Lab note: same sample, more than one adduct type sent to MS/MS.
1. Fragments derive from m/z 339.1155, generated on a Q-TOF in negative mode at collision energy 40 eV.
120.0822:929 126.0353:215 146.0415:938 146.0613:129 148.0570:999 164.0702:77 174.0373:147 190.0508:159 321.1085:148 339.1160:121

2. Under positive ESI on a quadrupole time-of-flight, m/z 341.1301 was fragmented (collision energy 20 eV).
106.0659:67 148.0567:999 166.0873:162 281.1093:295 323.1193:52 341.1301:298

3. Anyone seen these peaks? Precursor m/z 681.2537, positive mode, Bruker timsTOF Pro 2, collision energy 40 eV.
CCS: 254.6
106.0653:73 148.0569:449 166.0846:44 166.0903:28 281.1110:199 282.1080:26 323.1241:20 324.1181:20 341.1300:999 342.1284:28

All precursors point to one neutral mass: 340.1228 from 339.1155 as [M-H]-; 340.1228 from 341.1301 as [M+H]+; 340.1232 from 681.2537 as [2M+H]+.
Q: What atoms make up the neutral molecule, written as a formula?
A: C19H17FN2O3
Q: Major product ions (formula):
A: from the [M+H]+ precursor, 323.1193 C19H16FN2O2+; 281.1093 C17H14FN2O+; 148.0567 C9H7FN+
Q: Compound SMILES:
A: O=C(O)CCc1ccc(NC(=O)Cc2c[nH]c3ccc(F)cc23)cc1
